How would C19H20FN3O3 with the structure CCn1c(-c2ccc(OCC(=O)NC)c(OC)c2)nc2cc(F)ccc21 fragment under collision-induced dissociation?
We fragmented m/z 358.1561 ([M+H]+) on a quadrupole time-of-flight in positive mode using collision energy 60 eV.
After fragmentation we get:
mzs = np.array([110.0406, 187.0670, 199.0672, 200.0745, 201.0823, 211.0674, 213.0830, 215.0626, 216.0697, 227.0622, 227.0986, 229.0776, 243.0574, 243.0939, 244.0650, 255.0573, 256.0689, 257.0728, 272.0963, 285.1042])
intensities = np.array([137, 189, 231, 199, 150, 102, 162, 94, 83, 241, 264, 403, 77, 90, 166, 228, 187, 999, 149, 535])
Collision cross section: 190.8
